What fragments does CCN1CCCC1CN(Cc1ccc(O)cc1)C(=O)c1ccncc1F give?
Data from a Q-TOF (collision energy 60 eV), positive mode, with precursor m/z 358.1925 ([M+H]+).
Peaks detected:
77.0396: 21
79.0554: 5
84.0817: 10 <C5H10N+>
98.0410: 5 <C5H5FN+>
98.0972: 22 <C6H12N+>
107.0498: 100
112.1125: 15 <C7H14N+>
124.0197: 11 <C6H3FNO+>
Collision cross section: 183.2
